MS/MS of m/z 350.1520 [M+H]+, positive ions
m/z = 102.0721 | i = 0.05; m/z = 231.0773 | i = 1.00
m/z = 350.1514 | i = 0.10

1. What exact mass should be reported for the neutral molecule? 349.1438
2. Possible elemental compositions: C12H23F4N3O2S (0.0 ppm), C17H20FN3O4 (+2.7 ppm), C12H20F5N3O3 (+6.4 ppm), C17H23ClF3NO (+7.7 ppm); 63 CHNOPSFCl formulas within 10 ppm
3. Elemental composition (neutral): C17H20FN3O4
4. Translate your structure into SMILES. CCc1nc(COc2ccc(C(=O)N3CC(F)CC3CO)cc2)no1
5. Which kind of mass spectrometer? Bruker timsTOF Pro 2
6. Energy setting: 20 eV
7. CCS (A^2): 189.1
